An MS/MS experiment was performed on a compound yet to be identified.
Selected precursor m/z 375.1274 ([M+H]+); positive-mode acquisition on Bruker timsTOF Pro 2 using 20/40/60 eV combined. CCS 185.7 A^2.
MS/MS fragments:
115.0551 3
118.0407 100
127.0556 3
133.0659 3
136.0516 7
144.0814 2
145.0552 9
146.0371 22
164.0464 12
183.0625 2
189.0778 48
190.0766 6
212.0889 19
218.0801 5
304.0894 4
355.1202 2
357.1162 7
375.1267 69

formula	C18H16F2N4O3
smiles	O=C(c1ccc2nc[nH]c2n1)N1CCOC(c2ccc(OC(F)F)cc2)C1
